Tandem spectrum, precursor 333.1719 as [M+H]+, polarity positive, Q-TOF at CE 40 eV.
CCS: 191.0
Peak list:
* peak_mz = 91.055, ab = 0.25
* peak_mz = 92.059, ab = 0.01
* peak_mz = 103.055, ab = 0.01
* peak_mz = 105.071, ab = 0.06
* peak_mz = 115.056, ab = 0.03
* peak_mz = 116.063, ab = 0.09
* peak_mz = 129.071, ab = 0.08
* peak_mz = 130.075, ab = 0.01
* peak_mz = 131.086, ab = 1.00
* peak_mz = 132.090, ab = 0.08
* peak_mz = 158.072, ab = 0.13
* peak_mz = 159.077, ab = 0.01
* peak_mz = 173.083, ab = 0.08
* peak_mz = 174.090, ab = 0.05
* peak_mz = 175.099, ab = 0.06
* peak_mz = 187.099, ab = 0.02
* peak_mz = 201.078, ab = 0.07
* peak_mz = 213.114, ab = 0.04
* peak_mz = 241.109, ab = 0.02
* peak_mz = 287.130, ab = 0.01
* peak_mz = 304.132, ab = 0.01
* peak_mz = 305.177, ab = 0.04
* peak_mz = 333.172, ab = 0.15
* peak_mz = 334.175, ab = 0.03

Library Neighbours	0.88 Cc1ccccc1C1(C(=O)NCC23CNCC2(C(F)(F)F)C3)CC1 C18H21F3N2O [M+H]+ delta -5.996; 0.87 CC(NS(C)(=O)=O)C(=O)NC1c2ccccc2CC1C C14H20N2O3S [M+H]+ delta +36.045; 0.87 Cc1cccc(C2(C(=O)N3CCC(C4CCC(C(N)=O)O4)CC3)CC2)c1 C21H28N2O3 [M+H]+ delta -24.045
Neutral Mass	332.1637
Formula	C20H20N4O
Smiles	Cc1nc(-c2cccc(NC(=O)C3(c4ccccc4C)CC3)c2)n[nH]1
Name	N-[3-(5-methyl-1H-1,2,4-triazol-3-yl)phenyl]-1-(2-methylphenyl)cyclopropane-1-carboxamide
